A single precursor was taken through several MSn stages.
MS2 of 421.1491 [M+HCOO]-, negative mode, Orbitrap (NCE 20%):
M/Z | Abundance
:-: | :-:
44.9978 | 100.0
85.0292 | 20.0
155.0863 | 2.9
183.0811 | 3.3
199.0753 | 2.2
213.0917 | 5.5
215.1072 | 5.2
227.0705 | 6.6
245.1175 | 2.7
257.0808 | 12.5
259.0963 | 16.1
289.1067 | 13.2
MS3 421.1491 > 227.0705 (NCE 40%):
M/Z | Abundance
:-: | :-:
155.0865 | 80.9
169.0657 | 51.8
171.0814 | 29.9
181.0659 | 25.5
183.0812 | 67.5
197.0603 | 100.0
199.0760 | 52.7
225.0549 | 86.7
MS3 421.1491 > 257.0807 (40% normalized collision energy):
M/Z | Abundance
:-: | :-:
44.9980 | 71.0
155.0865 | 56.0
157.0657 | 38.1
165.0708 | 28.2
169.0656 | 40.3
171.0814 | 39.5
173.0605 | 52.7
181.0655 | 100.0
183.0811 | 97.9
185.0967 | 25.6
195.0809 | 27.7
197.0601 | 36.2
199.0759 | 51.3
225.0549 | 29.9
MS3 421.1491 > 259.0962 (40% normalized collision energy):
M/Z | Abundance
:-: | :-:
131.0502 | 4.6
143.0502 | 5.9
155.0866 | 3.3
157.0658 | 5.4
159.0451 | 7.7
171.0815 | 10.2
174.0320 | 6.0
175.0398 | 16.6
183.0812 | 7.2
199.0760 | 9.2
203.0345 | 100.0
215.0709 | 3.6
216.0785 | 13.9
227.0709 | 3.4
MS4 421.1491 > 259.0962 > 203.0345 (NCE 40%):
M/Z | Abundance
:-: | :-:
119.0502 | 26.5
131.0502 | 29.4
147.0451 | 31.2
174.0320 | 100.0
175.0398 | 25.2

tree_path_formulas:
C21H25O9- -(C7H14O6)-> C14H11O3-
C21H25O9- -(C6H12O5)-> C15H13O4-
C21H25O9- -(C6H10O5)-> C15H15O4- -(C4H8)-> C11H7O4-
Elemental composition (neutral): C20H24O7. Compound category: Terpene lactones. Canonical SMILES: C=C(C)C(=O)OC1C(C=O)=CCCC(CO)=CC2OC(=O)C(=C)C2C1OC.
